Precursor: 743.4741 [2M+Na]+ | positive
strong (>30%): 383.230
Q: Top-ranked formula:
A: C21H32N2O3
Q: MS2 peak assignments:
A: 383.230 C21H32N2NaO3+
Q: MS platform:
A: Bruker timsTOF Pro 2
Q: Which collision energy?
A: 40 eV
Q: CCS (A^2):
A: 278.2
